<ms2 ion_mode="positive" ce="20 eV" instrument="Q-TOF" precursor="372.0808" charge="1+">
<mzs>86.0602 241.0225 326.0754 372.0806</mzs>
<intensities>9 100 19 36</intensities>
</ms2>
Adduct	[M+H]+
Candidate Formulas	C19H7F2N7 (+1.1 ppm), C15H12F3N3O5 (+1.7 ppm), C12H19ClFN3O5S (+4.7 ppm), C10H10F5N7O3 (-8.1 ppm); 143 CHNOPSFCl formulas within 10 ppm
Formula	C15H12F3N3O5
Fragments	326.0754 C14H11F3N3O3+; 241.0225 C10H4F3N2O2+; 86.0602 C4H8NO+
Neutral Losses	CH2O2 (formic acid (or H2O + CO)) to 326.0754
Groups	carboxylic acid; amide; benzene ring; morpholine; trifluoromethyl
Smiles	O=C(O)C1CN(C(=O)c2ccc(-c3noc(C(F)(F)F)n3)cc2)CCO1
